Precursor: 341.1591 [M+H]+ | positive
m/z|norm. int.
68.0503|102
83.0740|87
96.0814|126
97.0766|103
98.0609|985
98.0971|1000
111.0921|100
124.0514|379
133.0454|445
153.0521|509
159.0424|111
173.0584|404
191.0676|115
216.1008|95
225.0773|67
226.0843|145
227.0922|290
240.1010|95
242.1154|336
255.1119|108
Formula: C16H19F3N4O
Fragments: 173.0584 C9H8F3+; 133.0454 C9H6F+; 98.0609 C5H8NO+
Smiles: CCN(CCc1ccc(C(F)(F)F)cc1)C(=O)c1nnn(C)c1C
Instrument: Bruker timsTOF Pro 2
Collision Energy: 40 eV
Ccs: 171.3
